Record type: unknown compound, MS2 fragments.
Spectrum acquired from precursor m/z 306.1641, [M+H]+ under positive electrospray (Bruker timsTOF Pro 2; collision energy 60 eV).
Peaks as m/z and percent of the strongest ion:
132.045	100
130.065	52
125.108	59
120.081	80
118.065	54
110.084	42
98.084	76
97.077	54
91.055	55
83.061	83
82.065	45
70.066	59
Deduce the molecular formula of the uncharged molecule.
C16H23N3OS
Identify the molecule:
5-methyl-N-{2-[(methylsulfanyl)methyl]phenyl}-1,4-diazabicyclo[2.2.2]octane-2-carboxamide
Annotation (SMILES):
CSCc1ccccc1NC(=O)C1CN2CCN1CC2C
